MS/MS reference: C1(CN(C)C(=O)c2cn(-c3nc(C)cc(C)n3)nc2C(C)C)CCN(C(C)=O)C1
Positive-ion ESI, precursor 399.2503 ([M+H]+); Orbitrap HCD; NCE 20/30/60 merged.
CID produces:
>30% | 243.1243 [C13H15N4O+]
5-30% | 215.1292 [C12H15N4+] 82.0649 [C5H8N+] 125.0707 [C6H9N2O+] 172.0994 175.0979 [C9H11N4+]
<5% | 147.0915 225.1138 [C13H13N4+] 146.0836 159.0915
